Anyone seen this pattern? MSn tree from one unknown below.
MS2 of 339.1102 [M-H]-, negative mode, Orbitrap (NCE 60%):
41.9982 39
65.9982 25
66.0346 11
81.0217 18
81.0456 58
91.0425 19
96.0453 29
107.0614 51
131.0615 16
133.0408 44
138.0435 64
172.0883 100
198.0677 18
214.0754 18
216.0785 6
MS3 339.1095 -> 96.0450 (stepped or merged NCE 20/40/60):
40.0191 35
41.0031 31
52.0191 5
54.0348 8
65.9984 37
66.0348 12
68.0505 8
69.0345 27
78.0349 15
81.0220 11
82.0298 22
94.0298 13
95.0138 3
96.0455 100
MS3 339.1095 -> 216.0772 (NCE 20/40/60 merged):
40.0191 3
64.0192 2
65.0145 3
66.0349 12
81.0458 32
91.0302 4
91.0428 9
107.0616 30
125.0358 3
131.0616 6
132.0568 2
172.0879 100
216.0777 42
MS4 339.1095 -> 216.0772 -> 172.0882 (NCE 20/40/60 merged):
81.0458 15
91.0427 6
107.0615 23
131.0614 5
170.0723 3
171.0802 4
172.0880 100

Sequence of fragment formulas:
C17H15N4O4- -(C12H9N3O3)-> C5H6NO-
C17H15N4O4- -(C6H5NO2)-> C11H10N3O2- -(CO2)-> C10H10N3-
{"formula": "C17H16N4O4", "smiles": "Cc1noc(C)c1C(=O)Nc1cccc(-n2ncc(C(=O)O)c2C)c1"}
